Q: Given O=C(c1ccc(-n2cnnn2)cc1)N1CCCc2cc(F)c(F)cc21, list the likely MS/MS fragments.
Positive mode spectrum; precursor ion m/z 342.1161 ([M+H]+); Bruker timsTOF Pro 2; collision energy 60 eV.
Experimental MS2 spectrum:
+++ above 30% of base peak: m/z 117.045,90.034
++ 5-30%: m/z 168.026,153.039,146.059,145.042,104.026,76.031
CCS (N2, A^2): 186.9
